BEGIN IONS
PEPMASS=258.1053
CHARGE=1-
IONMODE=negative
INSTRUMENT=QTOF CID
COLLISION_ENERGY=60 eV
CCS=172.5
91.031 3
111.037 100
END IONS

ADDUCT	[M-H]-
FORMULA	C14H14FN3O
FRAGMENTS	111.037 C5H4FN2-
SMILES	CC(NC(=O)Nc1ccncc1F)c1ccccc1
